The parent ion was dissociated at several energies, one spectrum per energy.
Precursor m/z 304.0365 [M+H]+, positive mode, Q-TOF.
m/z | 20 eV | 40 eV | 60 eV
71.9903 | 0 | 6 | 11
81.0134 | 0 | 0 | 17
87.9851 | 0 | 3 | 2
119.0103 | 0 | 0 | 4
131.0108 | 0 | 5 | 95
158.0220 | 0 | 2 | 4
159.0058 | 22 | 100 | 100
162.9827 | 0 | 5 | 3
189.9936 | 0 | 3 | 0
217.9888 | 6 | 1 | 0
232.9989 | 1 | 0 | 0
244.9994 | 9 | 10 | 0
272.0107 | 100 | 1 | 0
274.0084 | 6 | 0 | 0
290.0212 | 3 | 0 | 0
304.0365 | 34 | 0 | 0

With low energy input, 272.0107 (C10H5F3N3OS+) is the prominent product ion; with high energy input, 159.0058 (C7H2F3O+) is.
FRAGMENTS	272.0107 C10H5F3N3OS+; 159.0058 C7H2F3O+; 131.0108 C6H2F3+
FORMULA	C11H8F3N3O2S
SMILES	COCc1nsc(NC(=O)c2cc(F)c(F)cc2F)n1
